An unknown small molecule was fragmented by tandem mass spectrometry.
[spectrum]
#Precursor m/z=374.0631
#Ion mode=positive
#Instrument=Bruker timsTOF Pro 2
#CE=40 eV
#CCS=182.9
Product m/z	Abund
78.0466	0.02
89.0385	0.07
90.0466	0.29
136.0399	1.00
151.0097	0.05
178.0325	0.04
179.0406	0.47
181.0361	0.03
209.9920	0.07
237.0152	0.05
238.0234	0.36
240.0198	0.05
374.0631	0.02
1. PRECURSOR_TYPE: [M+H]+
2. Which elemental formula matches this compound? C17H15N3O3S2
3. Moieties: nitro, thioether, benzene ring, thiophene, pyrimidine
4. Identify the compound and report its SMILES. O=c1[nH]c(SCc2cccc([N+](=O)[O-])c2)nc2sc3c(c12)CCCC3
